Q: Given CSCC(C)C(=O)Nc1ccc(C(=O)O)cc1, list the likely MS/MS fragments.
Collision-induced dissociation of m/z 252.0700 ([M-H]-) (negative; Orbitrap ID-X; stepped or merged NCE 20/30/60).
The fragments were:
41.9981 4 CNO-
46.9956 83 CH3S-
55.0184 6 C3H3O-
92.0500 9 C6H6N-
133.0322 2
148.0396 3 C8H6NO2-
160.0762 68 C10H10NO-
204.0658 83 C11H10NO3-
208.0794 46 C11H14NOS-
252.0693 100 C12H14NO3S-
